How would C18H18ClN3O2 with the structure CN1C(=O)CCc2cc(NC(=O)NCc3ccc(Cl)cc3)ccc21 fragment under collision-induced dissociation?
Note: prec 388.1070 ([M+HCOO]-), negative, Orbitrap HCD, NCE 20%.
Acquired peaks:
m/z	44.9976	135.9952	138.0108	166.0056	175.0867	342.1004
relative abundance	5	2	4	15	64	100
assignment	-	-	-	-	-	C18H17ClN3O2-
